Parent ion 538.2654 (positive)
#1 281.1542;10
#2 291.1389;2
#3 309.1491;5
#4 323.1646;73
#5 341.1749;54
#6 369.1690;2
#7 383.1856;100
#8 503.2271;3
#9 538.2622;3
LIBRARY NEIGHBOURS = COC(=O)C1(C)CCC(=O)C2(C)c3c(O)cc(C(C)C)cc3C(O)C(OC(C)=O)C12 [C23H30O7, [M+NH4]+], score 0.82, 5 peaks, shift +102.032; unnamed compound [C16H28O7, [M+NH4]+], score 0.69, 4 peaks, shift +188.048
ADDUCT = [M+NH4]+
CANDIDATE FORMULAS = C27H36O10 (+1.4 ppm), C19H31F3N10O2S (+2.2 ppm), C19H40N2O12S (+2.7 ppm), C23H41ClF3O5P (-3.2 ppm); 159 CHNOPSFCl formulas within 5 ppm
FORMULA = C27H36O10
FRAGMENTS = 383.1856 C23H27O5+, 341.1749 C21H25O4+, 323.1646 C21H23O3+, 309.1491 C20H21O3+
CLASS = Hydroxysteroids
SMILES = COC(=O)C1(C)C(OC(C)=O)CC(OC(C)=O)C2(C)c3c(O)cc(C(C)C)cc3C(O)C(OC(C)=O)C12
INSTRUMENT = Orbitrap ID-X
COLLISION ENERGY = NCE 15
